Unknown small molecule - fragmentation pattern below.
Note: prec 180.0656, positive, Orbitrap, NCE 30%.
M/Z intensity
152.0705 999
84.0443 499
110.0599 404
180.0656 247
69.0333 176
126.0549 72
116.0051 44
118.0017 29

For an [M+H-H2O]+ ion, the uncharged species has mass 180.0656 + 17.0033 = 197.0689 Da.
A 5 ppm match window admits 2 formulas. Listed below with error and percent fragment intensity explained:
C9H11NO4 +0.4 ppm, 97%
C7H13F2NOS +1.5 ppm, 0%
Under C9H11NO4, m/z 152.0705 reads as C8H10NO2+; under C7H13F2NOS it has no valid formula.
Fragment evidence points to C9H11NO4; deviation +0.4 ppm, 5 rings plus double bonds.
Assigned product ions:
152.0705 C8H10NO2+, loss of carbon monoxide (CO)
126.0549 C6H8NO2+, loss of C3H2O
110.0599 C6H8NO+, loss of C3H2O2
84.0443 C4H6NO+, loss of C5H4O2
Substructures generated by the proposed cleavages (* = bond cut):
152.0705 *C(C)n1c(C)cc(O)cc1=O
126.0549 *n1c(C)cc(O)cc1=O
110.0599 *c1cc(C)n(*)c(=O)c1
Can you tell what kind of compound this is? Carboxylic acids and derivatives
The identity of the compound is Cc1cc(O)cc(=O)n1C(C)C(=O)O, formula C9H11NO4.
